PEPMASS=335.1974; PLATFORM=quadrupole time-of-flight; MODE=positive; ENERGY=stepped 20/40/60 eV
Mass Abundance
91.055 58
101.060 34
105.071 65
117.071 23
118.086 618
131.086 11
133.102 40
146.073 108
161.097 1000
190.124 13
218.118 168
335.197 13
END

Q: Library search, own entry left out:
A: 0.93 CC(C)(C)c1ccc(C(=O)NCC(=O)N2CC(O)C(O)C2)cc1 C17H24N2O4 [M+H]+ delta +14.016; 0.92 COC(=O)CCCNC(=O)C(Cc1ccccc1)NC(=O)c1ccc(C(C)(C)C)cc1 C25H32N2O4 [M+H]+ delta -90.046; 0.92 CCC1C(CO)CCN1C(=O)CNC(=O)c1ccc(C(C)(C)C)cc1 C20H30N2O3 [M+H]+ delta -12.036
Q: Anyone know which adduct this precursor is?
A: [M+H]+
Q: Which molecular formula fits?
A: C18H26N2O4
Q: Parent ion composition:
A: C18H27N2O4+
Q: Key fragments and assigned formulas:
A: 218.118 C13H16NO2+, 161.097 C11H13O+, 118.086 C5H12NO2+
Q: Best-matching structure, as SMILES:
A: CC(C)(C)c1ccc(C(=O)NCC(=O)NCC2OCCCO2)cc1
